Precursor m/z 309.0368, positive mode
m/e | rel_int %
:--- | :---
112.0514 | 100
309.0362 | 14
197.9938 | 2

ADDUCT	[M+H]+
CANDIDATE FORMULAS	C10H8ClF3N4O2 (+2.4 ppm), C7H10Cl2N8O2 (-2.8 ppm), C18H6F2O3 (+3.3 ppm); 87 CHNOPSFCl formulas within 10 ppm
FORMULA	C10H8ClF3N4O2
SMILES	C(F)(F)(F)c1cc(Cl)c(=O)n(Cc2nn(C)c(=O)[nH]2)c1
INSTRUMENT	Bruker timsTOF Pro 2
COLLISION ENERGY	20 eV
CCS	164.3
